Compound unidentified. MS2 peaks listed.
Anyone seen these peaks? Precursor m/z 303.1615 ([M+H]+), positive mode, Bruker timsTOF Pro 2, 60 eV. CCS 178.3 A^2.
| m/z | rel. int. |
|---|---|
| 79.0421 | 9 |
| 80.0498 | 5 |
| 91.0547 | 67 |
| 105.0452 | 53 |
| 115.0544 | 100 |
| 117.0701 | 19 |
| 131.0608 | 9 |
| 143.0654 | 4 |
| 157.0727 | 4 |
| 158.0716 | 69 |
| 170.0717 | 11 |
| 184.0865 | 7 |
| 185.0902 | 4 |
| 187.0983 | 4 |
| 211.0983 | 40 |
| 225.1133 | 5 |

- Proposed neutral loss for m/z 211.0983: C7H8
- Are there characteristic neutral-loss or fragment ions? 91.0547 = benzyl/tropylium
- Formula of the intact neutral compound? C19H18N4
- Anyone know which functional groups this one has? aniline nitrogen; benzene ring; pyridine; pyrimidine
- Translate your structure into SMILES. Cc1cc(NC2CC2c2ccccc2)nc(-c2ccncc2)n1
- Identify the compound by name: 6-methyl-N-(2-phenylcyclopropyl)-2-(pyridin-4-yl)pyrimidin-4-amine
